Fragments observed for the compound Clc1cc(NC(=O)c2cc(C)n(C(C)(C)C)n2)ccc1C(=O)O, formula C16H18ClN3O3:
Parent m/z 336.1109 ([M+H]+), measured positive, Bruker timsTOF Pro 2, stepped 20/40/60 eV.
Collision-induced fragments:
mz, Intensity, ion
280.0488, 20, C12H11ClN3O3+
165.1023, 5, C9H13N2O+
154.0057, 72, C7H5ClNO+
126.0107, 5, C6H5ClN+
109.0398, 100, C5H5N2O+
98.9995, 2, 
93.0572, 2, C6H7N+
90.0342, 3, C6H4N+
Ion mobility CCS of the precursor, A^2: 186.7
